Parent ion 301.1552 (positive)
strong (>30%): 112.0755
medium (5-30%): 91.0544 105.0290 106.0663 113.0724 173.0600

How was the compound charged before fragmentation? [M+H]+. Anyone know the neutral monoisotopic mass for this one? 300.1474. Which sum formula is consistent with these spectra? C17H20N2O3. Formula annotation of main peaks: 173.0600 C11H9O2+, 113.0724 C5H9N2O+, 112.0755 C6H10NO+. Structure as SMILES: CCN1CC(NC(=O)c2coc3cc(C)c(C)cc23)CC1=O. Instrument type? Bruker timsTOF Pro 2. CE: stepped 20/40/60 eV. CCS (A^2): 176.9.
